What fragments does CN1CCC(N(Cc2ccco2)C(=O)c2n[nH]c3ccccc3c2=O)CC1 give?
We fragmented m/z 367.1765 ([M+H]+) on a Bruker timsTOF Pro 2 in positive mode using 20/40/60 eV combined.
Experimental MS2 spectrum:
strong (>30%): 81.035 [C5H5O+] 96.082 [C6H10N+] 367.177 [C20H23N4O3+]
medium (5-30%): 98.097 [C6H12N+] 242.093 [C13H12N3O2+] 285.135 [C15H17N4O2+]
weak (<5%): 94.066 [C6H8N+] 145.040 [C8H5N2O+] 173.035 [C9H5N2O2+] 190.061 [C9H8N3O2+]
